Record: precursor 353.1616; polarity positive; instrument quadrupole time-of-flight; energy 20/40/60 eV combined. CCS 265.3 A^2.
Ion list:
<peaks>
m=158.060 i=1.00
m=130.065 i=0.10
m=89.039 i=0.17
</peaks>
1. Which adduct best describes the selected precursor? [M+H]+
2. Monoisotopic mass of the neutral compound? 352.1535
3. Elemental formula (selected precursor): C19H21N4O3+
4. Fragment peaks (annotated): 158.060 C10H8NO+, 130.065 C9H8N+
5. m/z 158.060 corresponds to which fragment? C10H8NO+
6. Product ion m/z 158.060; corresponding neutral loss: C9H13N3O2
7. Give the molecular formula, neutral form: C19H20N4O3
8. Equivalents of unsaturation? 12
9. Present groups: amide; benzene ring; indole; pyrrolidine
10. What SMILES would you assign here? Cc1nnc(C23COCC2CN(C(=O)c2cc4ccccc4n2C)C3)o1
